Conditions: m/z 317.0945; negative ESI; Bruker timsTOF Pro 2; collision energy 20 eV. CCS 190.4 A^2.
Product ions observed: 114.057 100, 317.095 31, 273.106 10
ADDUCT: [M-H]-
FORMULA: C16H15FN2O4
PRECURSOR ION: C16H14FN2O4-
FRAGMENTS: 273.106 C15H14FN2O2-; 114.057 C5H8NO2-
NEUTRAL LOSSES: CO2 (carbon dioxide) to 273.106
SMILES: O=C(O)C1CCCN1C(=O)Cc1coc(-c2ccc(F)cc2)n1
